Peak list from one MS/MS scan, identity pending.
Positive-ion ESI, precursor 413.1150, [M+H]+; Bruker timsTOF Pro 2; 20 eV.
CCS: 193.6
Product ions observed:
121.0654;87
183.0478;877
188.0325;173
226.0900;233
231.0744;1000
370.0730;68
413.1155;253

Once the [M+H]+ adduct is accounted for, M = 413.1150 - 1.0073 = 412.1077 Da.
Mass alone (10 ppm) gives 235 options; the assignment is C19H19F3N2O3S, error +2.1 ppm, RDBE 10.
Explained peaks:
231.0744 C10H10F3N2O+, loss of C9H10O2S
226.0900 C11H16NO2S+, loss of C8H4F3NO
188.0325 C8H5F3NO+, loss of C11H15NO2S
183.0478 C9H11O2S+, loss of C10H9F3N2O
Cleavage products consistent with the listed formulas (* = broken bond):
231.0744 *N(C)Cc1nc2cc(C(F)(F)F)ccc2o1
226.0900 *CN(C)C(C)c1ccc(S(C)(=O)=O)cc1
188.0325 *c1nc2cc(C(F)(F)F)ccc2o1
183.0478 *C(C)c1ccc(S(C)(=O)=O)cc1
In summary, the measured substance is CC(c1ccc(S(C)(=O)=O)cc1)N(C)Cc1nc2cc(C(F)(F)F)ccc2o1, of composition C19H19F3N2O3S.
